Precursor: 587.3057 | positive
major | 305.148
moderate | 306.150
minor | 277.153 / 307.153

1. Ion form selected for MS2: [2M+Na]+
2. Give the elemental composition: C14H22N2O4
3. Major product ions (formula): 305.148 C14H22N2NaO4+
4. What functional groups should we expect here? amide, lactam, alcohol
5. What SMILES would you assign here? C1CCC(O)C(=O)N(CC(=O)N2CC3(CCOC3)C2)C1
6. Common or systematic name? 3-hydroxy-1-(2-{6-oxa-2-azaspiro[3.4]octan-2-yl}-2-oxoethyl)azepan-2-one
7. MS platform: Bruker timsTOF Pro 2
8. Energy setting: 20/40/60 eV combined
9. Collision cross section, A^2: 245.8
